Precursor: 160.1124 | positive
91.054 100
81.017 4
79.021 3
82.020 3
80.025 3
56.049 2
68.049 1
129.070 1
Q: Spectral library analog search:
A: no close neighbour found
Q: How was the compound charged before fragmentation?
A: [M+H]+
Q: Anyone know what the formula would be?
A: C11H13N
Q: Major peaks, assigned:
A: 91.054 C7H7+
Q: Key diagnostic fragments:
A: 91.054 = benzyl/tropylium
Q: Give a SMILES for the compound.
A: C#CCN(C)Cc1ccccc1
Q: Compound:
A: pargyline
Q: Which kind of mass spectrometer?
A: Orbitrap ID-X
Q: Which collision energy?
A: 30% (normalized)
